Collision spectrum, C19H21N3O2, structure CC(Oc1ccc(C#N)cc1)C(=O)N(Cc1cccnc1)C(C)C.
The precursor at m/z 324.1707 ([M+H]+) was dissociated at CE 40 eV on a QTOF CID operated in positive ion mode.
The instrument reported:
93.058 (100, C6H7N+), 149.108 (40, C9H13N2+), 107.073 (18, C7H9N+), 106.065 (14, C7H8N+), 92.050 (10, C6H6N+), 132.081 (9, C9H10N+), 163.087 (9, C9H11N2O+), 72.081 (5, C4H10N+), 107.061 (4, C6H7N2+), 146.060 (4, C9H8NO+), 205.134 (3, C12H17N2O+), 134.084 (2, C8H10N2+), 173.072 (2, C10H9N2O+), 118.065 (2, C8H8N+)
